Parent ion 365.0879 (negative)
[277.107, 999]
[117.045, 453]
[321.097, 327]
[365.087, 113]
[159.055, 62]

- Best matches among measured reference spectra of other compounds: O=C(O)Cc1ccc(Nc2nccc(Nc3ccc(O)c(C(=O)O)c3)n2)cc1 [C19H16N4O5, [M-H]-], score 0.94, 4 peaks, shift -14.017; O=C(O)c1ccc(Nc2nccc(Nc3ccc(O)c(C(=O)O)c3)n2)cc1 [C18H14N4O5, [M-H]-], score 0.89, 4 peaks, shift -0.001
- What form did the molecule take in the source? [M-H]-
- Formula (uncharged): C18H14N4O5
- Annotate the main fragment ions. 321.097 C17H13N4O3-; 277.107 C16H13N4O-
- Functional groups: carboxylic acid; phenol; aniline nitrogen; benzene ring; pyrimidine
- Structure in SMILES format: O=C(O)c1cccc(Nc2nccc(Nc3ccc(O)c(C(=O)O)c3)n2)c1
- Common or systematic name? 5-))2-(3-Carboxyanilino)pyrimidin-4-yl(amino(-2-hydroxybenzoic acid
- Instrument: Orbitrap ID-X
- Collision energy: NCE 30
